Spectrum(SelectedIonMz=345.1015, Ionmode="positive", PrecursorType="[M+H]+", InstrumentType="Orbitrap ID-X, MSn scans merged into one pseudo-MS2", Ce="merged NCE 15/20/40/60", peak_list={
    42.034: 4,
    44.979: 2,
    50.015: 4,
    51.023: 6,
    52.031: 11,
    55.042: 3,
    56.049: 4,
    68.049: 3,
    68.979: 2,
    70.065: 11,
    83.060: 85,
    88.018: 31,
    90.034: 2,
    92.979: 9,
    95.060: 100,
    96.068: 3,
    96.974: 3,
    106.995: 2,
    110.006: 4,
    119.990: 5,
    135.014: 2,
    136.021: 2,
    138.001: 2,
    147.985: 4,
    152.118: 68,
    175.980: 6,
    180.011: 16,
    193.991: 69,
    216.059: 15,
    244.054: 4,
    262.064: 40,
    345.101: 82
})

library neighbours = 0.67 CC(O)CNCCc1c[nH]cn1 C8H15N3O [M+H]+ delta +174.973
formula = C16H16N4O3S
rdbe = 11
smiles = c12cc(C(=O)N(Cc3ccnn3C)C3CC3)[nH]c1c(C(=O)O)cs2
